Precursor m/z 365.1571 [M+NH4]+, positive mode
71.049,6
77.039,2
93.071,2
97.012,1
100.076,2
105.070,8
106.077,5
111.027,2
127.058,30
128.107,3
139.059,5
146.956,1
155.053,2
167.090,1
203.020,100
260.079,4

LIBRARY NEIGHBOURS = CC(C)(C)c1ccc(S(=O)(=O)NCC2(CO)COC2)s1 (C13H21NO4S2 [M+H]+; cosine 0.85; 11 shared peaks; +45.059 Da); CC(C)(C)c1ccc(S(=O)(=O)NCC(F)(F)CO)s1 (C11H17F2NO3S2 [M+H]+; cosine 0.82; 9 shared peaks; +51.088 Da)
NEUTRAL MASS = 347.1225
FORMULA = C15H25NO4S2
SMILES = CC(COC1CCOC1)NS(=O)(=O)c1ccc(C(C)(C)C)s1
INSTRUMENT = Bruker timsTOF Pro 2
COLLISION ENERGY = 40 eV
CCS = 270.4
